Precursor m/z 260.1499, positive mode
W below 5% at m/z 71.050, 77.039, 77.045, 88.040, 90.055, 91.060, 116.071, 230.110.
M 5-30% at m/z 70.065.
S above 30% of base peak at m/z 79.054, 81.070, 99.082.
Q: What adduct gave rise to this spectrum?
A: [M+H]+
Q: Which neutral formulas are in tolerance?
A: C12H21NO5 (+2.5 ppm), C10H18FN5O2 (-7.1 ppm), C11H22N3O2P (-9.0 ppm); 8 CHNOPSFCl formulas within 10 ppm
Q: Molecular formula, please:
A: C12H21NO5
Q: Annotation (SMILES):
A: CC(NC(=O)C(C)OCC1CCCCO1)C(=O)O
Q: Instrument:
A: Bruker timsTOF Pro 2
Q: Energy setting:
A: 40 eV
Q: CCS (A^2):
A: 160.3
